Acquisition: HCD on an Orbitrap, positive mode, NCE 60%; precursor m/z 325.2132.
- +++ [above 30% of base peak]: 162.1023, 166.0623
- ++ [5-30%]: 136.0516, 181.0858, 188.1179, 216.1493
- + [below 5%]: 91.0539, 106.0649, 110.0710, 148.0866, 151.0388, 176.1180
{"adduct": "[M+H]+", "formula": "C18H24N6", "fragments": "216.1493 C13H18N3+, 188.1179 C11H14N3+, 162.1023 C9H12N3+", "smiles": "Cc1cc(NC2CCN(c3ncnc4c3CCCC4)CC2)ncn1"}
